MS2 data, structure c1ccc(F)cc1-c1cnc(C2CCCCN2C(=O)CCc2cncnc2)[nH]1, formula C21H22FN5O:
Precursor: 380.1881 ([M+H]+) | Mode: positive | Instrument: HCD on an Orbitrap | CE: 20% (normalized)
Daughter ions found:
m/z 84.0807 21 (C5H10N+), 163.0667 7 (C9H8FN2+), 177.0824 7 (C10H10FN2+), 218.1292 11 (C12H16N3O+), 229.1140 5 (C14H14FN2+), 246.1405 11 (C14H17FN3+), 380.1881 100 (C21H23FN5O+)
